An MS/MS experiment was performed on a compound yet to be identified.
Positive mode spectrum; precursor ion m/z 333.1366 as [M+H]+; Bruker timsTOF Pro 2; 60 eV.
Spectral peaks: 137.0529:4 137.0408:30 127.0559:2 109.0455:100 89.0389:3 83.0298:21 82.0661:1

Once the [M+H]+ adduct is accounted for, M = 333.1366 - 1.0073 = 332.1293 Da.
formula_candidates=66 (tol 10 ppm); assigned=C16H17FN4O3; error=+2.6 ppm; rdbe=10
Product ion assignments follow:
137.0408 C8H6FO+, loss of C8H12N4O2
109.0455 C7H6F+, loss of C9H12N4O3; fluorobenzyl
Cleavage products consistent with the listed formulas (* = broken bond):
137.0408 *C(=O)c1ccc(C)c(F)c1
109.0455 *c1ccc(C)c(F)c1
Solution: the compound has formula C16H17FN4O3 and SMILES Cc1ccc(C(=O)NC2CC(C(=O)O)CC2n2ccnn2)cc1F.
